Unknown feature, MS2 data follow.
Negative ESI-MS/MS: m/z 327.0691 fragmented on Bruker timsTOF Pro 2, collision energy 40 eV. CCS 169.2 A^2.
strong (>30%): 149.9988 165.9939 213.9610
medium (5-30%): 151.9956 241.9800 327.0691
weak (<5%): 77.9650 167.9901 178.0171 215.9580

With [M-H]- as the ion type, we get M = 327.0691 + 1.0073 = 328.0764.
Taking C13H17ClN4O2S from the 90 candidates at 10 ppm (+0.9 ppm error, RDBE 7).
Reading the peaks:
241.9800 C8H5ClN3O2S-, loss of C5H11N
213.9610 C7H3ClN2O2S-, loss of C6H13N2
149.9988 C7H3ClN2-, loss of C6H13N2O2S
77.9650 NO2S-, loss of C13H16ClN3
Bond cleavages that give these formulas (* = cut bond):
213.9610 *S(=O)(=O)c1c[nH]c2ncc(Cl)cc12
149.9988 *c1c[nH]c2ncc(Cl)cc12
The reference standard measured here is {[1-({5-chloro-1H-pyrrolo[2,3-b]pyridin-3-yl}sulfonyl)azetidin-3-yl]methyl}dimethylamine, C13H17ClN4O2S, CN(C)CC1CN(S(=O)(=O)c2c[nH]c3ncc(Cl)cc23)C1.
